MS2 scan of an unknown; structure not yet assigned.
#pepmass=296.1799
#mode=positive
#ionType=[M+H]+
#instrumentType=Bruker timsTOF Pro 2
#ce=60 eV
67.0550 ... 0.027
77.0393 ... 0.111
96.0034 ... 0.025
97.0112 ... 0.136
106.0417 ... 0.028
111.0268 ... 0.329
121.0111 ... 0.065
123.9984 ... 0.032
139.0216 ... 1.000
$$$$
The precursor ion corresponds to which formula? C15H26N3OS+. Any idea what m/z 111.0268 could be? C6H7S+. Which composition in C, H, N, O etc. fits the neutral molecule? C15H25N3OS. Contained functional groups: amide, tertiary amine, piperazine, thiophene. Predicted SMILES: c1cc(CC)c(C(=O)NCCCN2CCN(C)CC2)s1. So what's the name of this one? 3-ethyl-N-[3-(4-methylpiperazin-1-yl)propyl]thiophene-2-carboxamide.
